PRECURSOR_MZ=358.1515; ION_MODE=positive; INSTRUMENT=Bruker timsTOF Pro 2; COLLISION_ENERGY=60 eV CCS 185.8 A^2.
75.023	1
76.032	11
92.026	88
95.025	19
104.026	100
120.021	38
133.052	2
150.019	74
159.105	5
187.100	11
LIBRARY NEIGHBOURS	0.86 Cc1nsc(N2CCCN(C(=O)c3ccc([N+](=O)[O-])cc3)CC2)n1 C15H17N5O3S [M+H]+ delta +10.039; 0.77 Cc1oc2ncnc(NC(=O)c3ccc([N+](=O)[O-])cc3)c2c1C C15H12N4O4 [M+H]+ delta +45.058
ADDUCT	[M+H]+
CANDIDATE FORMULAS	C17H19N5O4 (+1.5 ppm), C16H24ClN3O4 (-3.7 ppm), C12H25FN3O6P (-6.4 ppm), C17H22ClF2N3O (+6.4 ppm), C10H24FN7O2S2 (+7.1 ppm); 65 CHNOPSFCl formulas within 10 ppm
FORMULA	C17H19N5O4
FRAGMENTS	150.019 C7H4NO3+; 95.025 C4H3N2O+; 76.032 C6H4+
SMILES	CNC(=O)c1ccn(C2CCCN(C(=O)c3ccc([N+](=O)[O-])cc3)C2)n1
